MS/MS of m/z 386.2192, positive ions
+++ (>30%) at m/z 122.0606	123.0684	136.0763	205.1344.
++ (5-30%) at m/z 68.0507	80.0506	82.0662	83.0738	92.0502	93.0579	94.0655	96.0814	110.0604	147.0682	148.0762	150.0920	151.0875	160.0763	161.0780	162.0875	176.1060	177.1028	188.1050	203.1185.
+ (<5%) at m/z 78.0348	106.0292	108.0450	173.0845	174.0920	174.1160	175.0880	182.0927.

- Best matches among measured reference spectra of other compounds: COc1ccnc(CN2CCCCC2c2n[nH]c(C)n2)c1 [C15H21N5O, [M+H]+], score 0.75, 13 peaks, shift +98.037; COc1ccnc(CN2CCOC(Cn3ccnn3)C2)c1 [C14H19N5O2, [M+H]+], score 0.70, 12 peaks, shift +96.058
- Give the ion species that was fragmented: [M+H]+
- Formula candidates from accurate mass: C13H33ClN7O2P (-0.7 ppm), C20H27N5O3 (+1.4 ppm), C15H28ClN9O (+3.6 ppm); 51 CHNOPSFCl formulas within 10 ppm
- So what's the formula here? C20H27N5O3
- What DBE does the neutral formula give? 10
- Give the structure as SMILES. COc1ccnc(CN2CCCC(n3ncc(N4CCC(O)C4)cc3=O)C2)c1
- Instrument: Bruker timsTOF Pro 2
- Energy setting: 60 eV
- Collision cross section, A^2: 198.3
